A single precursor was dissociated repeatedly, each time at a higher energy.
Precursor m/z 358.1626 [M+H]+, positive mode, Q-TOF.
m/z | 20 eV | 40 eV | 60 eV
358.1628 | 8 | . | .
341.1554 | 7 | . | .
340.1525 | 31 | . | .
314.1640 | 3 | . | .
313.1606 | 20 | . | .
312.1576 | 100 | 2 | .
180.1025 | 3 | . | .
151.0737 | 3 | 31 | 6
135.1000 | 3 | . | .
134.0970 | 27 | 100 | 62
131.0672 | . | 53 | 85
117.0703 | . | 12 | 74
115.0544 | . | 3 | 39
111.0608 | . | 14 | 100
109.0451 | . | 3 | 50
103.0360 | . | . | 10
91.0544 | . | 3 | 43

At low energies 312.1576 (C17H21F3NO+) dominates the spectrum; 111.0608 (C7H8F+) does so at high energies.
- What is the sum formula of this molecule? C18H22F3NO3
- Identify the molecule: 2-methyl-2-phenyl-3-{[3-(trifluoromethyl)cyclohexyl]formamido}propanoic acid
- Give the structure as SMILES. CC(CNC(=O)C1CCCC(C(F)(F)F)C1)(C(=O)O)c1ccccc1
